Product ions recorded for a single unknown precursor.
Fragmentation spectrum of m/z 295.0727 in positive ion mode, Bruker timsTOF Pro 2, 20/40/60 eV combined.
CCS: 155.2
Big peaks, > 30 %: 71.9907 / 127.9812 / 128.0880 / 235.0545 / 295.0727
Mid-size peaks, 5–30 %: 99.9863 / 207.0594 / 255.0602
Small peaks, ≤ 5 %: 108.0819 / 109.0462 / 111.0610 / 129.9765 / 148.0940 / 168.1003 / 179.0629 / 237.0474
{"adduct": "[M+H]+", "formula": "C11H13F3N2O2S", "smiles": "O=C(c1csc(=O)[nH]1)N1CCC(C(F)(F)F)C1(C)C", "name": "4-[2,2-dimethyl-3-(trifluoromethyl)pyrrolidine-1-carbonyl]-2,3-dihydro-1,3-thiazol-2-one"}
